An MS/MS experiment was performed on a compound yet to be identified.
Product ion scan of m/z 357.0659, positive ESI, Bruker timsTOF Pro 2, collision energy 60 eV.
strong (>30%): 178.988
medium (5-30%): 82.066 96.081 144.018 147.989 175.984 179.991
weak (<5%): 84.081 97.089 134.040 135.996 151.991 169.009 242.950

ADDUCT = [M+H]+
NEUTRAL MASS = 356.0573
PRECURSOR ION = C13H17ClF3N2O2S+
FRAGMENTS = 178.988 C7H3ClF3+; 96.081 C6H10N+; 82.066 C5H8N+
DIAGNOSTIC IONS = 84.081 = tetrahydropyridinium (piperidine type)
FORMULA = C13H16ClF3N2O2S
RDBE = 5
GROUPS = primary amine, sulfonamide, benzene ring, piperidine, trifluoromethyl, aryl chloride
SMILES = c1cc(Cl)cc(C(F)(F)F)c1S(=O)(=O)N1CCC(CN)CC1
NAME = 1-{1-[4-chloro-2-(trifluoromethyl)benzenesulfonyl]piperidin-4-yl}methanamine
